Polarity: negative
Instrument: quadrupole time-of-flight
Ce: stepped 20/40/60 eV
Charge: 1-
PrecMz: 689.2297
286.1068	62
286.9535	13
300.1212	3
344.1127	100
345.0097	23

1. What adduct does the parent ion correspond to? [2M-H]-
2. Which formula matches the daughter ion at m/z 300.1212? C15H17F3NO2-
3. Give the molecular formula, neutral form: C16H18F3NO4
4. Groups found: carboxylic acid; amide; benzene ring; trifluoromethyl
5. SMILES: O=C(O)COc1cccc(C(=O)NC2CCCCC2C(F)(F)F)c1
